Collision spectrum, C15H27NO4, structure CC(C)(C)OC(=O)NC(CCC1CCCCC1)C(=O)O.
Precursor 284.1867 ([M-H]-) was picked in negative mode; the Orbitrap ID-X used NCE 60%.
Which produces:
41.9983 100
136.1132 93
167.1079 10
134.0977 5
180.1032 4
52.0191 2
